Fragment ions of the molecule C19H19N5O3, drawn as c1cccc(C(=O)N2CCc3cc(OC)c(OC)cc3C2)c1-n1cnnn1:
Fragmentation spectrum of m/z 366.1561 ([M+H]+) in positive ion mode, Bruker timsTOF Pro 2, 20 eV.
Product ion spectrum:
strong (>30%): 177.0919 [C11H13O2+]
medium (5-30%): 91.0567 117.0681 [C9H9+] 146.0724 147.0815 [C10H11O+] 163.0722 178.1253 317.0653
weak (<5%): 149.0611 190.0882 194.1210 209.0343 249.1499 336.1225 [C18H16N4O3+] 338.1574 [C18H20N5O2+] 366.1490
